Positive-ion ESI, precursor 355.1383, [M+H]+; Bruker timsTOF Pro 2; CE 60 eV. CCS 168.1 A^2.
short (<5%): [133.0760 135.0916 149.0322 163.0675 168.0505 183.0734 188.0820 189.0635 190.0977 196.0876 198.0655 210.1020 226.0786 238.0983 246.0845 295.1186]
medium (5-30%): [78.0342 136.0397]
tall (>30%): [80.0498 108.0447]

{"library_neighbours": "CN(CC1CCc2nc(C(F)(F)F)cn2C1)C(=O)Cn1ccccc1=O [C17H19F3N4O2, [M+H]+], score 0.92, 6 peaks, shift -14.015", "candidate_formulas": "C11H23N4O7P (+1.7 ppm), C16H17F3N4O2 (+1.9 ppm), C18H23FO4S (+2.6 ppm), C15H25ClF2N2OS (-9.6 ppm); 83 CHNOPSFCl formulas within 10 ppm", "formula": "C16H17F3N4O2", "fragments": "183.0734 C9H9F2N2+, 136.0397 C7H6NO2+, 108.0447 C6H6NO+, 80.0498 C5H6N+, 78.0342 C5H4N+", "smiles": "O=C(Cn1ccccc1=O)NCC1CCc2nc(C(F)(F)F)cn2C1"}
